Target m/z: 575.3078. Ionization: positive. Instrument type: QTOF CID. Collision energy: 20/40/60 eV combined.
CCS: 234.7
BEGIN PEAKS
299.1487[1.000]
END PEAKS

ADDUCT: [2M+Na]+
NEUTRAL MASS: 276.1586
FORMULA: C14H20N4O2
PRECURSOR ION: C28H40N8NaO4+
FRAGMENTS: 299.1487 C14H20N4NaO2+
RDBE: 7
